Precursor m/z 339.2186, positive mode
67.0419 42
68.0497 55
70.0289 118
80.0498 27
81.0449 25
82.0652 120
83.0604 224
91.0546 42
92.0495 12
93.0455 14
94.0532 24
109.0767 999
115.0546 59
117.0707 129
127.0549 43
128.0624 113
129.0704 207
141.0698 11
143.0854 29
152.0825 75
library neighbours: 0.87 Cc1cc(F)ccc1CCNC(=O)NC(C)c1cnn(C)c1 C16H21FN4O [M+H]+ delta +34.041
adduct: [M+H]+
candidate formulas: C12H28ClFN8 (+1.1 ppm), C20H26N4O (+2.0 ppm), C10H24F2N10O (+3.1 ppm), C17H36ClO2P (-8.3 ppm), C18H36Cl2O (-8.9 ppm); 25 CHNOPSFCl formulas within 10 ppm
formula: C20H26N4O
smiles: CC(NC(=O)NCC1CC12CCCc1ccccc12)c1cnn(C)c1
instrument: Bruker timsTOF Pro 2
collision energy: 60 eV
ccs: 174.8
